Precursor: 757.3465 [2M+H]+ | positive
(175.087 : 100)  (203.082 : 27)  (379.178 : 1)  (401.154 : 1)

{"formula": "C21H22N4O3", "smiles": "CCn1c(=O)n(CC(=O)Nc2cccc(C3CCC(=O)N3)c2)c2ccccc21", "instrument": "Bruker timsTOF Pro 2", "collision_energy": "60 eV", "ccs": "261.6"}
